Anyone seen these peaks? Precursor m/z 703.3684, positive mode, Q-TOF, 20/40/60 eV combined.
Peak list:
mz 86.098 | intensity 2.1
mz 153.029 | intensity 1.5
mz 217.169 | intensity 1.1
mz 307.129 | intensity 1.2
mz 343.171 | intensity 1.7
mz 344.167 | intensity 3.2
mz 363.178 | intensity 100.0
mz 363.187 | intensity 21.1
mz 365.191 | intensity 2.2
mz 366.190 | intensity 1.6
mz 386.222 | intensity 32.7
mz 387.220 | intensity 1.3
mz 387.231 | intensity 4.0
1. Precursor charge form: [2M+Na]+
2. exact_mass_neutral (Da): 340.1899
3. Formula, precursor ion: C38H48N8NaO4+
4. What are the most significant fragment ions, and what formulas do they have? 363.178 C19H24N4NaO2+
5. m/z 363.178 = C19H24N4NaO2+
6. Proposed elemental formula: C19H24N4O2
7. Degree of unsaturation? 10
8. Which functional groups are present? amide, aniline nitrogen, nitrile, benzene ring
9. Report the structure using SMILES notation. C=CCNC(=O)C1(NC(=O)CNc2ccc(C#N)cc2)CCCCC1
